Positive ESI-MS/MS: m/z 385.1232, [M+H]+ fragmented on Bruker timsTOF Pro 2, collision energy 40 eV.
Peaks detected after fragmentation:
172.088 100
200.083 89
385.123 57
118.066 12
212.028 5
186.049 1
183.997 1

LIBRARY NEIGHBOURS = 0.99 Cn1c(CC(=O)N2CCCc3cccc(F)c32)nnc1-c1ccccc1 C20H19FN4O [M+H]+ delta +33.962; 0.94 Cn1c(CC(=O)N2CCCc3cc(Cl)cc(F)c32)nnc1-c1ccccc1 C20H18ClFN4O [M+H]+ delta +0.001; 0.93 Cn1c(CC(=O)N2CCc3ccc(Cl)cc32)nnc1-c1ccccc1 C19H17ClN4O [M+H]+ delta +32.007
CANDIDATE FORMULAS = C20H18ClFN4O (+1.6 ppm), C16H20N2O9 (-2.5 ppm), C11H23F3N2O7S (-4.9 ppm), C11H19F2N6O5P (+9.5 ppm); 156 CHNOPSFCl formulas within 10 ppm
FORMULA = C20H18ClFN4O
FRAGMENTS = 212.028 C10H8ClFNO+; 200.083 C11H10N3O+
SMILES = n1nc(CC(=O)N2CCCc3c(Cl)ccc(F)c32)n(C)c1-c1ccccc1
